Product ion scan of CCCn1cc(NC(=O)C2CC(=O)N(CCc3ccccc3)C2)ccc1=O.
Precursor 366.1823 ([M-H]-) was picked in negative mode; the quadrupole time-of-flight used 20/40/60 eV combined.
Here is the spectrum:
366.1828=1.00(C21H24N3O3-) 262.1209=0.46(C13H16N3O3-) 233.0938=0.22(C12H13N2O3-) 205.0987=0.09(C11H13N2O2-) 190.0749=0.05(C10H10N2O2-) 162.0432=0.05(C8H6N2O2-) 135.0204=0.21(C6H3N2O2-) 108.0331=0.14(C5H4N2O-).
